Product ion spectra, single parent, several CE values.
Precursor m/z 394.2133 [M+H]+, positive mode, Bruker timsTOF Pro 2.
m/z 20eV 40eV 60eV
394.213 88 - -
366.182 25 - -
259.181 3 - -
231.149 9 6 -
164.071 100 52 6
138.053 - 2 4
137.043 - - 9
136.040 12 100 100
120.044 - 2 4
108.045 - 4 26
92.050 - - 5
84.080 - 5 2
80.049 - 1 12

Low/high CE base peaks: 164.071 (C9H10NO2+) / 136.040 (C7H6NO2+).
{"formula": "C23H27N3O3", "smiles": "CCOc1nc(C)ccc1C(=O)N1CCC(c2c[nH]c3ccc(OC)cc23)CC1"}
